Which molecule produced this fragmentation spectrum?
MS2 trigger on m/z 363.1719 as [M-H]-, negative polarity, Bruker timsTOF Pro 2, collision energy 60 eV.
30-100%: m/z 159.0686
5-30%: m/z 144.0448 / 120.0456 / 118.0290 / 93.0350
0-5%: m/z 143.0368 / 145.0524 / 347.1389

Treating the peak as [M-H]- leaves a neutral of 363.1719 + 1.0073 = 364.1792 Da.
Mass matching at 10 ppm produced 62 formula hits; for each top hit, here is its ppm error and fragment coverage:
C15H24N8OS -0.6 ppm, 100%
C22H24N2O3 +1.3 ppm, 100%
C19H25FN2O4 -1.8 ppm, 100%
C17H25ClN6O +3.7 ppm, 100%
C16H25N6O2P +4.2 ppm, 100%
Coverage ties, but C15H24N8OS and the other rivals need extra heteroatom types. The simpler C22H24N2O3 is right (+1.3 ppm; RDBE 12).
Annotated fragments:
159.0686 C10H9NO-, loss of C12H14NO2
144.0448 C9H6NO-, loss of C13H17NO2
120.0456 C7H6NO-, loss of C15H17NO2
118.0290 C7H4NO-, loss of C15H19NO2
93.0350 C6H5O-, loss of C16H18N2O2
Fragment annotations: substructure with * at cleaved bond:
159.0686 *c1ccc2c(c1)NC(=O)C2(C)C
120.0456 *NCc1ccccc1O*
93.0350 *Oc1ccccc1*
It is N-{[2-(cyclopropylmethoxy)phenyl]methyl}-3,3-dimethyl-2-oxo-2,3-dihydro-1H-indole-6-carboxamide, C22H24N2O3; SMILES string CC1(C)C(=O)Nc2cc(C(=O)NCc3ccccc3OCC3CC3)ccc21.
